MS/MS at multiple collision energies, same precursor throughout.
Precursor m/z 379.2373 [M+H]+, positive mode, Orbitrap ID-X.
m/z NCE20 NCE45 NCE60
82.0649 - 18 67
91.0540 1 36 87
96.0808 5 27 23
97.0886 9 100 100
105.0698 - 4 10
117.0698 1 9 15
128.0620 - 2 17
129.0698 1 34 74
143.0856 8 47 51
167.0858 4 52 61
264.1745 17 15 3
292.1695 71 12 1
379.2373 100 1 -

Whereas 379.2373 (C24H31N2O2+) is the most intense fragment under gentle conditions, 97.0886 (C6H11N+) prevails under harsh ones.
Determine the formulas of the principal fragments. 292.1695 C20H22NO+; 264.1745 C19H22N+; 167.0858 C13H11+; 105.0698 C8H9+; 97.0886 C6H11N+; 96.0808 C6H10N+; 91.0540 C7H7+; 82.0649 C5H8N+
MolecularFormula: C24H30N2O2
What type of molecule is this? Diphenylmethanes
What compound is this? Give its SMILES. CCN1CC(CCN2CCOCC2)C(c2ccccc2)(c2ccccc2)C1=O
What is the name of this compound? doxapram
